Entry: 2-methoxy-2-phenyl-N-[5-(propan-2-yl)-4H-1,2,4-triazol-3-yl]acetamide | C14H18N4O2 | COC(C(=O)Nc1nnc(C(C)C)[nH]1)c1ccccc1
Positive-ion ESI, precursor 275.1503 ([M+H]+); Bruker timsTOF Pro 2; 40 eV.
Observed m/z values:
104.049: 69 C7H6N+
106.066: 49 C7H8N+
107.049: 75 C7H7O+
137.083: 409 C6H9N4+
173.083: 99 C9H9N4+
199.098: 169 C11H11N4+
200.106: 161
215.130: 999 C12H15N4+
CCS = 169.0
